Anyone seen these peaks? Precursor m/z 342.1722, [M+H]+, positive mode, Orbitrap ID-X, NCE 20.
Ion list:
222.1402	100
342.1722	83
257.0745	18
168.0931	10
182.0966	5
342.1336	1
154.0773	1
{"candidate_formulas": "C18H20FN5O (-0.8 ppm), C10H24FN7O3S (+1.1 ppm), C13H20F5N5 (+3.0 ppm); 19 CHNOPSFCl formulas within 5 ppm", "formula": "C18H20FN5O", "fragments": "222.1402 C12H17FN3+; 168.0931 C8H11FN3+", "smiles": "CCc1ncnc(N2CCCC(COc3cc(C#N)ccn3)C2)c1F"}
